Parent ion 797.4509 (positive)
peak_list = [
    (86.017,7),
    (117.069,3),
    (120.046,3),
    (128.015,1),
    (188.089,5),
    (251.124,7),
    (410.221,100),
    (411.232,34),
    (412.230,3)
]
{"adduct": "[2M+Na]+", "formula": "C25H29N3O", "precursor_ion": "C50H58N6NaO2+", "smiles": "O=C(CCCc1c[nH]c2ccccc12)N1CCN(CC=Cc2ccccc2)CC1", "instrument": "Bruker timsTOF Pro 2", "collision_energy": "60 eV", "ccs": "277.4"}
